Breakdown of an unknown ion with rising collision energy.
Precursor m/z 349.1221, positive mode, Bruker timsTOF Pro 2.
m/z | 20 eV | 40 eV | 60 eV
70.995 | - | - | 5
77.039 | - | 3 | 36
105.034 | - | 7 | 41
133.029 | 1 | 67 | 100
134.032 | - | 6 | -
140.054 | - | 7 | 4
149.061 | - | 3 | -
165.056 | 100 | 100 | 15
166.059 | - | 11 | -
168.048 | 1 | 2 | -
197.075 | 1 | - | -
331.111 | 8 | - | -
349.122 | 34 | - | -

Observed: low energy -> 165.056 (C9H9O3+) base peak; high energy -> 133.029 (C8H5O2+) base peak.
adduct: [M+H]+
fragments: 165.056 C9H9O3+, 133.029 C8H5O2+, 105.034 C7H5O+, 77.039 C6H5+
formula: C17H20N2O4S
name: 2-methoxy-5-({2-[2-(propan-2-yl)-1,3-thiazol-4-yl]acetamido}methyl)benzoic acid
smiles: COc1ccc(CNC(=O)Cc2csc(C(C)C)n2)cc1C(=O)O
